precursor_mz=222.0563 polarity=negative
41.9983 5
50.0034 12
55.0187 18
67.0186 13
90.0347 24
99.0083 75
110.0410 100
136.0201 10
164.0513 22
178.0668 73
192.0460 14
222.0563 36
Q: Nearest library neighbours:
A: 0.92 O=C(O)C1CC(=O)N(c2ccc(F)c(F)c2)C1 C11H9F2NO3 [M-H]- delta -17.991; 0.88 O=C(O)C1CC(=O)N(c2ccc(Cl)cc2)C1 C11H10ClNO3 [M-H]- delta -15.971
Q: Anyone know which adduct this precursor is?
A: [M-H]-
Q: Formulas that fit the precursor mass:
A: C5H11FN5O2P (+0.6 ppm), C9H12F3NS (-3.0 ppm), C11H10FNO3 (-4.0 ppm), C6H13N3O4S (+4.0 ppm); 9 CHNOPSFCl formulas within 5 ppm
Q: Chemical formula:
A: C11H10FNO3
Q: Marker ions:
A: 41.9983 = cyanate
Q: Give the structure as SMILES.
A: O=C(O)C1CC(=O)N(c2cccc(F)c2)C1
Q: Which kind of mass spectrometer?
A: Orbitrap ID-X, MSn scans merged into one pseudo-MS2
Q: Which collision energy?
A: NCE 20/30/40/60 merged
